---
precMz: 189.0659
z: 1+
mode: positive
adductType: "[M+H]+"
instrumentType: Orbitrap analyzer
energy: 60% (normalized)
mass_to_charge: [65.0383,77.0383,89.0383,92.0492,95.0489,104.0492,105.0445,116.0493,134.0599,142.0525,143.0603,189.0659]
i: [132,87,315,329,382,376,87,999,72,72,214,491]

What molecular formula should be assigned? C10H8N2O2
Putative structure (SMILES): O=C(O)c1cn(-c2ccccc2)cn1
